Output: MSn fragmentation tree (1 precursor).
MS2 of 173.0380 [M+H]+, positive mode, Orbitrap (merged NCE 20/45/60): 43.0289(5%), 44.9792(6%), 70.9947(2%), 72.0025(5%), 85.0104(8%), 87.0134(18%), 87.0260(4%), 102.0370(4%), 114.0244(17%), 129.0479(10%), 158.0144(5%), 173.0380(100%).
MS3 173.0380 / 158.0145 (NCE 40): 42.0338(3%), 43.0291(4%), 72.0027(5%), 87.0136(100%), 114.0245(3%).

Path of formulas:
C6H9N2O2S+, minus CH3 gives C5H6N2O2S+
Formula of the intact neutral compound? C6H8N2O2S
Output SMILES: CCc1nc(N)sc1C(=O)O
